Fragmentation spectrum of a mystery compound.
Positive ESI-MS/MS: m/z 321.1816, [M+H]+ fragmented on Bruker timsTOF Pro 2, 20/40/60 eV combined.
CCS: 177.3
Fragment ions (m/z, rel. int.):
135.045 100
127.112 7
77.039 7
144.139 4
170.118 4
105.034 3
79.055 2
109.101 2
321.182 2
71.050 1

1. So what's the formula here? C17H24N2O4
2. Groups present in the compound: urea, benzene ring
3. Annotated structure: O=C(NCCCC1CCCCO1)NCc1ccc2c(c1)OCO2
4. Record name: 3-[(1,3-dioxaindan-5-yl)methyl]-1-[3-(oxan-2-yl)propyl]urea
